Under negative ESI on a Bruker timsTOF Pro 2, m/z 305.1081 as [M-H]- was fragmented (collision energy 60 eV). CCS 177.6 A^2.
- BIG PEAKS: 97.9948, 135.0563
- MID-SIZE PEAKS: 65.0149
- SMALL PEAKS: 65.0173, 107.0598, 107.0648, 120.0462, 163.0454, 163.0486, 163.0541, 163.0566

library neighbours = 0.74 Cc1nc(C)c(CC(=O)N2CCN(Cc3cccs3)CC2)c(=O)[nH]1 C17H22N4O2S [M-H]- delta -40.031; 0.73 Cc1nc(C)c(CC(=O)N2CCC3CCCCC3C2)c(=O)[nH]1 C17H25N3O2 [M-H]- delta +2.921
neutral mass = 306.1150
formula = C14H18N4O2S
fragments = 135.0563 C7H7N2O-, 97.9948 C3H2N2S-
smiles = Cc1nc(C)c(CC(=O)Nc2nc(C(C)C)cs2)c(=O)[nH]1
